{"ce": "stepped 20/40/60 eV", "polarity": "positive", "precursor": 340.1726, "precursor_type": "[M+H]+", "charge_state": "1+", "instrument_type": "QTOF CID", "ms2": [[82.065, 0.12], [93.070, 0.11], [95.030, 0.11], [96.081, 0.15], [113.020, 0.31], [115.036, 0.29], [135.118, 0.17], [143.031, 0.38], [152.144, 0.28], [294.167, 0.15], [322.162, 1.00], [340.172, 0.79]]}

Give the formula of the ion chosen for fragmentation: C18H24F2NO3+
Give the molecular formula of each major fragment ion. 322.162 C18H22F2NO2+; 152.144 C10H18N+; 143.031 C7H5F2O+; 115.036 C6H5F2+; 113.020 C6H3F2+
NEUTRAL_LOSSES: H2O (water) to 322.162
What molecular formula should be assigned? C18H23F2NO3
Annotated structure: O=C(COc1cc(F)cc(F)c1)N1CCC(O)C(C2CCCC2)C1
